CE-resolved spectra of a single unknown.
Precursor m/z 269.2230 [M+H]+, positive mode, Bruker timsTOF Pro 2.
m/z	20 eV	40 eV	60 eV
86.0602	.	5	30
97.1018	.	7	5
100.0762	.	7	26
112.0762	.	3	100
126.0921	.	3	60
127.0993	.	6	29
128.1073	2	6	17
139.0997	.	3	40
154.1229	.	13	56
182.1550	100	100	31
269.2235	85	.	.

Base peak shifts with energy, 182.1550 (C11H20NO+) first, then 112.0762 (C6H10NO+) at the top of the ramp.
- Major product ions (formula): 182.1550 C11H20NO+, 154.1229 C9H16NO+, 139.0997 C8H13NO+, 128.1073 C7H14NO+, 126.0921 C7H12NO+, 112.0762 C6H10NO+, 100.0762 C5H10NO+, 86.0602 C4H8NO+
- Empirical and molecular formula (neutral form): C15H28N2O2
- SMILES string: CC(CN1CCOCC1)NC(=O)C(C)(C)C1CCC1
- Which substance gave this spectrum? 2-cyclobutyl-2-methyl-N-[1-(morpholin-4-yl)propan-2-yl]propanamide
